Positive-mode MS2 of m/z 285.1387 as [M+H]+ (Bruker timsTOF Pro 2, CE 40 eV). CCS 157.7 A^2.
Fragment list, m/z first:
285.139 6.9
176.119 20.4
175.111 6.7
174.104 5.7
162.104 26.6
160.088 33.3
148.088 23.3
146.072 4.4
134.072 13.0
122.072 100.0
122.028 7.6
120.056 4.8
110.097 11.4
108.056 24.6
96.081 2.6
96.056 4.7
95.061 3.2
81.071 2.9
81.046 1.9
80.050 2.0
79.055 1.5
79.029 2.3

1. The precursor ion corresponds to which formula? C12H21N4O2S+
2. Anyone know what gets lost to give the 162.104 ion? C3H9NO2S
3. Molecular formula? C12H20N4O2S
4. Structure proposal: CN(CC1CCCN(c2ncccn2)C1)S(C)(=O)=O
5. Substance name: N-methyl-N-{[1-(pyrimidin-2-yl)piperidin-3-yl]methyl}methanesulfonamide
